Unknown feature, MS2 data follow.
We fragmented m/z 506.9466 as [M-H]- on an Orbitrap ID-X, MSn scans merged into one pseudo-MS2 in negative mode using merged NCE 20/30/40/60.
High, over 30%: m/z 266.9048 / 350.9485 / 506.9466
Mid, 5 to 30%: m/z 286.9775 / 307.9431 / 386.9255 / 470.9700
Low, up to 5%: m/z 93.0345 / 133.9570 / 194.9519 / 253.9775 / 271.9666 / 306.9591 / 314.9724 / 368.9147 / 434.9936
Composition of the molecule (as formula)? C22H12Cl4N2O4
Report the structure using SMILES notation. Oc1ccccc1C(=O)c1[nH]c(Cl)c(Cl)c1-n1c(C(=O)c2ccccc2O)cc(Cl)c1Cl
State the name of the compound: Marinopyrrole A
